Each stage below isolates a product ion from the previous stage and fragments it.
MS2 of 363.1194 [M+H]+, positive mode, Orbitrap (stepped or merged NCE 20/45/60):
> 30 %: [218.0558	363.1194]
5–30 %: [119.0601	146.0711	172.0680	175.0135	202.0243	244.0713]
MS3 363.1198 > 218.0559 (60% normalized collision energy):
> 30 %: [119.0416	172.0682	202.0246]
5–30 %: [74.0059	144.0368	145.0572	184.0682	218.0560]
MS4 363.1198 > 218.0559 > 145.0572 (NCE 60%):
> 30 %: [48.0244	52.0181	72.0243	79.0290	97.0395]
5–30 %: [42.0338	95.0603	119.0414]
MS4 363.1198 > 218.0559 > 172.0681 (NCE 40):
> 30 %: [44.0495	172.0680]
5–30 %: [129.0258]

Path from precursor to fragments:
C16H17F2N6S+ -(C8H7N3)-> C8H10F2N3S+ -(CH2S)-> C7H8F2N3+
Q: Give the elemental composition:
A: C16H16F2N6S
Q: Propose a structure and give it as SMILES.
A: CSc1nc(C(F)F)cc(N2CCN(c3ccc(C#N)nc3)CC2)n1
